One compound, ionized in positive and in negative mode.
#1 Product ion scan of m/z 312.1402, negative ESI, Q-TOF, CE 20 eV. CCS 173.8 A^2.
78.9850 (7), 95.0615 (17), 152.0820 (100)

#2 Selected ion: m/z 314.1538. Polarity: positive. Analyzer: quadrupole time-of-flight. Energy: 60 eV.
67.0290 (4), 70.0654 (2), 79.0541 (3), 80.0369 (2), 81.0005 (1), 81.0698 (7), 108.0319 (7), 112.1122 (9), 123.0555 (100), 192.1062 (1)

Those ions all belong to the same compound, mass 313.1475 from 312.1402 as [M-H]-, 313.1465 from 314.1538 as [M+H]+.
formula	C14H23N3O3S
fragments	from the [M-H]- precursor, 152.0820 C7H10N3O-; 95.0615 C5H7N2-; 78.9850 CH3O2S-
smiles	CCc1cc(C(=O)N(C)C2CCCCC2S(C)(=O)=O)[nH]n1
